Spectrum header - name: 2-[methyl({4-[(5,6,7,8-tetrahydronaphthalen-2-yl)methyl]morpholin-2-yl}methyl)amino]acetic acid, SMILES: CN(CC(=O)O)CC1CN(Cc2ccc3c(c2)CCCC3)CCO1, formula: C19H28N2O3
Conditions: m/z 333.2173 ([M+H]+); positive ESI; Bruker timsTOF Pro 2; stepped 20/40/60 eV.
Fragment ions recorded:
minor (below 5%): 189.1239 [C8H17N2O3+], 143.0862 [C11H11+], 129.0707 [C10H9+], 115.0551 [C9H7+], 102.0559 [C4H8NO2+], 91.0551 [C7H7+] | moderate (5-30%): 130.0783 [C10H10+], 117.0705 [C9H9+], 105.0707 [C8H9+] | major (above 30% of base peak): 333.2177 [C19H29N2O3+], 145.1020 [C11H13+]
